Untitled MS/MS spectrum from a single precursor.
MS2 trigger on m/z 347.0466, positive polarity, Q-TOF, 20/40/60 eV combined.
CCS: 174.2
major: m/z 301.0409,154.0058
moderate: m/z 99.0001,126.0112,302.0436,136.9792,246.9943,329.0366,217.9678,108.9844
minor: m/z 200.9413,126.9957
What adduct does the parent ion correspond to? [M+H]+. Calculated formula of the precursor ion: C13H16ClN2O5S+. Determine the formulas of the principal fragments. 301.0409 C12H14ClN2O3S+, 154.0058 C7H5ClNO+, 126.0112 C6H5ClN+. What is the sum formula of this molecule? C13H15ClN2O5S. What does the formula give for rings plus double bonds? 7. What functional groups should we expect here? carboxylic acid, amide, sulfonamide, benzene ring, piperidine, aryl chloride. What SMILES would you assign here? NC(=O)c1cc(Cl)cc(S(=O)(=O)N2CCCC(C(=O)O)C2)c1.
